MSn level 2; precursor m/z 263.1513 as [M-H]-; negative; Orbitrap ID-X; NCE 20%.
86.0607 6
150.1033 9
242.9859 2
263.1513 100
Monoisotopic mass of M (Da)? 264.1586. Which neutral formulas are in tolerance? C13H20N4O2 (-0.2 ppm), C13H28OS2 (+1.6 ppm), C8H21ClN8 (+3.1 ppm), C10H21FN4O3 (-4.5 ppm), C12H24O6 (+4.9 ppm). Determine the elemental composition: C13H20N4O2. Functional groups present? urea, morpholine, pyrimidine. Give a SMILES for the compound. CC(C)(C)c1ncc(NC(=O)N2CCOCC2)cn1.
